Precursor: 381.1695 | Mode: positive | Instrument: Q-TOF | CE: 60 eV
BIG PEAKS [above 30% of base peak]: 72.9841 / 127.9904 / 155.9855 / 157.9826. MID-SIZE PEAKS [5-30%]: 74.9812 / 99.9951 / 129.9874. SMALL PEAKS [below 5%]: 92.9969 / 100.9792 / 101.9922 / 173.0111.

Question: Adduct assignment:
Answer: [M+H]+
Question: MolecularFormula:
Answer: C18H25ClN4O3
Question: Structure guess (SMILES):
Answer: CC(C)Oc1ncc(C(=O)NC(C)(C)c2noc(C(C)(C)C)n2)cc1Cl
